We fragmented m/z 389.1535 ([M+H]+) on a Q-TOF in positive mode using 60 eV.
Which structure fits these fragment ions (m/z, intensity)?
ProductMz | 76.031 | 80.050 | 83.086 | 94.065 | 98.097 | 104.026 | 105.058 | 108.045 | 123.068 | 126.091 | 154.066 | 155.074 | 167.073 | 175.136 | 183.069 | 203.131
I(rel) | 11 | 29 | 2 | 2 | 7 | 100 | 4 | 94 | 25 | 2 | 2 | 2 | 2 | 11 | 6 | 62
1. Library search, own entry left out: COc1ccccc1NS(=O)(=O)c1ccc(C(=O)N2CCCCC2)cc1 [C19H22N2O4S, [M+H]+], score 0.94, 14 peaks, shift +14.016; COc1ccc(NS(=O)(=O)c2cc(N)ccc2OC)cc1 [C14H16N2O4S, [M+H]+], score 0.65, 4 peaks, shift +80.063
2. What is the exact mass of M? 388.1457
3. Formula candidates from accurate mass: C11H23F6N4O2P (-0.2 ppm), C20H24N2O4S (+1.4 ppm), C15H25ClN6O2S (+3.6 ppm); 126 CHNOPSFCl formulas within 10 ppm
4. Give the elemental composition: C20H24N2O4S
5. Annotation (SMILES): C1CCCCN(C(=O)c2ccc(S(=O)(=O)Nc3ccccc3OC)cc2)C1
